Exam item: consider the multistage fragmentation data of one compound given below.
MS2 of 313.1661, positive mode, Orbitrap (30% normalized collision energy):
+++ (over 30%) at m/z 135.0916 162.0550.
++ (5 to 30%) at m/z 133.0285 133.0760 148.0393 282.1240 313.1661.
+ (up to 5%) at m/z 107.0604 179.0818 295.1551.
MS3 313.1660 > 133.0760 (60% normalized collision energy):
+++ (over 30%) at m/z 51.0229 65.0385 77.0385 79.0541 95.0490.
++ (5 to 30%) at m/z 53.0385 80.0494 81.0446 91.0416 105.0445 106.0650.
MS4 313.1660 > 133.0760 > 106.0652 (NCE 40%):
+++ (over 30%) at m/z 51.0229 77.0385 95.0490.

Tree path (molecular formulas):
C17H21N4O2+ -(C9H12N2O2)-> C8H9N2+ -(CHN)-> C7H8N+
1. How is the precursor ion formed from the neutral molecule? [M+H]+
2. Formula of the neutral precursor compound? C17H20N4O2
3. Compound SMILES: N(C)C(=O)c1cccc(C(=O)N2CCCCC2c2ccn[nH]2)c1
